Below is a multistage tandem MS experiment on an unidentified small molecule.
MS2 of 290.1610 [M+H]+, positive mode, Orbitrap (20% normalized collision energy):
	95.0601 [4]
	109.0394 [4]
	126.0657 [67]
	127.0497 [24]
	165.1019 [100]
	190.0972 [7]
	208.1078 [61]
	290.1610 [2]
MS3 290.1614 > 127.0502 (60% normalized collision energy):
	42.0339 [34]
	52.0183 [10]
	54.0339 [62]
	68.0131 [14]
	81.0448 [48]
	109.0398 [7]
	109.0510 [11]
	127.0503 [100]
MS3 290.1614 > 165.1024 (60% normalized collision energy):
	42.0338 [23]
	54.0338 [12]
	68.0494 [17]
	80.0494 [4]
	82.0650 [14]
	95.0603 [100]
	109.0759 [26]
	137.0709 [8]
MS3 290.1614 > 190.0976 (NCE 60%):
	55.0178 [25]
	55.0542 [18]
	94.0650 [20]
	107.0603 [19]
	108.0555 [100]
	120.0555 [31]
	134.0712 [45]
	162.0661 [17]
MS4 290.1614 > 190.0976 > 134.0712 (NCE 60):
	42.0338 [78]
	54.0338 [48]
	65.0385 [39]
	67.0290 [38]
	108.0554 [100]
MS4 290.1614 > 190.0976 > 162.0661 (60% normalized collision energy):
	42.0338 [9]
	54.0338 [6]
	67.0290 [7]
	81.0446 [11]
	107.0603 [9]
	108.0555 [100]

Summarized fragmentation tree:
C14H20N5O2+ -(C5H7N3O)-> C9H13N2O+
C14H20N5O2+ -(C4H8N2O)-> C10H12N3O+ -(C3H4O)-> C7H8N3+
C14H20N5O2+ -(C4H8N2O)-> C10H12N3O+ -(C2H4)-> C8H8N3O+
- Candidate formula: C14H19N5O2
- Report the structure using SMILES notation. Cn1cnc(C(=O)NCC2(c3cnn(C)c3)CCCO2)c1
